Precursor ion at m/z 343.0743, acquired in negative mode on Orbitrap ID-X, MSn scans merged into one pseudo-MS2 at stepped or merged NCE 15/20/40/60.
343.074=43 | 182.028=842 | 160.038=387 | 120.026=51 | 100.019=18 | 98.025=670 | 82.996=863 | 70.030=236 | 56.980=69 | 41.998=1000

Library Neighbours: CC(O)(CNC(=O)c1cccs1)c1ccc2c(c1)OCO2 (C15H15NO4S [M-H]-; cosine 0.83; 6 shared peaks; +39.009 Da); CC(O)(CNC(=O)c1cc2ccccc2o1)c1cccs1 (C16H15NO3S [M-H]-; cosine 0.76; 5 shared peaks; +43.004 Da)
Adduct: [M-H]-
Formula: C15H15F3N2O2S
Fragments: 182.028 C8H8NO2S-, 160.038 C7H5F3N-, 120.026 C7H3FN-, 98.025 C4H4NO2-, 82.996 C4H3S-, 70.030 C3H4NO-, 41.998 CNO-
Diagnostic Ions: 41.998 = cyanate
Smiles: c1(C(C)(O)CNC(=O)Nc2cccc(C(F)(F)F)c2)cccs1
